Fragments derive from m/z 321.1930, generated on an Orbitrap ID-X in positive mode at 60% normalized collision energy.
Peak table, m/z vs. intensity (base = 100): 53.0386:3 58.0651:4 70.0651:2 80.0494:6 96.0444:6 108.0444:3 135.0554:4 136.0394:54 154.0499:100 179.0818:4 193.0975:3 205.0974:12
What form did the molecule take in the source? [M+H]+. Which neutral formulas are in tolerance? C14H29N2O4P (-2.4 ppm), C16H24N4O3 (+2.8 ppm), C15H29ClN2O3 (-3.0 ppm), C14H26F2N4S (+3.4 ppm), C14H21FN8 (-5.0 ppm); 8 CHNOPSFCl formulas within 5 ppm. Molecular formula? C16H24N4O3. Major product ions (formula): 205.0974 C11H13N2O2+, 136.0394 C7H6NO2+, 135.0554 C7H7N2O+, 96.0444 C5H6NO+, 80.0494 C5H6N+. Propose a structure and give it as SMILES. C1CN(C(=O)c2cccn(C)c2=O)CCCN1CC(=O)NCC.
